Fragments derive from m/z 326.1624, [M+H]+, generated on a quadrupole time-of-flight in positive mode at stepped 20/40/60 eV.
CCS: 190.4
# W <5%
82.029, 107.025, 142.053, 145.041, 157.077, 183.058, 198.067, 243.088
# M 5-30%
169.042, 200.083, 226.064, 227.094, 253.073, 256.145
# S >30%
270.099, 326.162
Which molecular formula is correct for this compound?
C17H19N5O2
SMILES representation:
CCC(C)NC(=O)c1ccc(Nc2ncnc3onc(C)c23)cc1
